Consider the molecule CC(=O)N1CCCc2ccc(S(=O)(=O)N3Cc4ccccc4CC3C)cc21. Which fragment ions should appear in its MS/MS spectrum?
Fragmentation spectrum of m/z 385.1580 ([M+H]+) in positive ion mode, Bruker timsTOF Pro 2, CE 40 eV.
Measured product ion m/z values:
(91.055, 22)|(105.070, 5)|
(117.058, 5)|(129.070, 10)|
(130.067, 5)|(131.086, 51)|
(132.081, 42)|(133.065, 4)|
(144.081, 5)|(146.060, 40)|
(146.097, 50)|(174.092, 100)
CCS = 186.3
